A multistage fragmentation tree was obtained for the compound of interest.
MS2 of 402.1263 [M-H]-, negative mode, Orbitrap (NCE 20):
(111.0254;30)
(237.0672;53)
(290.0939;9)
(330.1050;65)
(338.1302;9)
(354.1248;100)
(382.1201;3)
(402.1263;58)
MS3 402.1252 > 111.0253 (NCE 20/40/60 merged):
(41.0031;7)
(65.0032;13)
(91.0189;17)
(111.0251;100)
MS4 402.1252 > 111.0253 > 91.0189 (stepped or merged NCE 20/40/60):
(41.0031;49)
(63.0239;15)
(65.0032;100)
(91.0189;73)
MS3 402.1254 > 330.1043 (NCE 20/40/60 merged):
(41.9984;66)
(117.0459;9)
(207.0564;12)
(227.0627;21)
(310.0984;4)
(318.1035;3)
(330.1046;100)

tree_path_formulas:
C23H17FN3O3- -(C17H13N3O2)-> C6H4FO- -(FH)-> C6H3O-
formula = C23H18FN3O3
smiles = CC(Oc1ccccc1F)C(=O)Nc1ccc(-c2nc(-c3ccccc3)no2)cc1
